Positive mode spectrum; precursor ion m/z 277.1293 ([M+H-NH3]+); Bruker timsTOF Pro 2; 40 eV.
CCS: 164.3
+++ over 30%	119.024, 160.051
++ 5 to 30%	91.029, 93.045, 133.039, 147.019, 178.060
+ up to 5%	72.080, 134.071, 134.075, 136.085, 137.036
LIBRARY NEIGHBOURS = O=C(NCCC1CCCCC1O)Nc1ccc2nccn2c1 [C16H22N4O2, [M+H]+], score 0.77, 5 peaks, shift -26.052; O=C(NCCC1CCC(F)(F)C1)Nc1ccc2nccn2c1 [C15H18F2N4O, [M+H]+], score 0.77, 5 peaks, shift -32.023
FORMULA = C13H19N5O3
FRAGMENTS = 178.060 C8H8N3O2+, 160.051 C8H6N3O+, 147.019 C7H3N2O2+, 119.024 C6H3N2O+, 93.045 C5H5N2+
SMILES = CNC(=O)c1cccc(NC(=O)NCC(C)(C)C(N)=O)n1
